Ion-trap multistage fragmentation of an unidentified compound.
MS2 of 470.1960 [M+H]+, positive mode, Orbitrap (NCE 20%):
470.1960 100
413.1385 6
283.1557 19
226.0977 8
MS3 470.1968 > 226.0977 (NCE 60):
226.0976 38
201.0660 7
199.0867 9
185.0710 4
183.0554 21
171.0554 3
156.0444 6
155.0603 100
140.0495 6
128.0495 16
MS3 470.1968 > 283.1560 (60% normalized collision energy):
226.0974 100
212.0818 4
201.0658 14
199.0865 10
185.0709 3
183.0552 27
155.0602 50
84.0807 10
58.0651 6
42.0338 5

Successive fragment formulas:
C24H29ClN5O3+ -(C11H17ClN2O2)-> C13H12N3O+
C24H29ClN5O3+ -(C8H10ClNO2)-> C16H19N4O+
So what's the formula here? C24H28ClN5O3
Structural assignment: COc1cc(OC)c(NC(=O)Nc2ccc3nc(N4CCN(C)CC4)cc(C)c3c2)cc1Cl
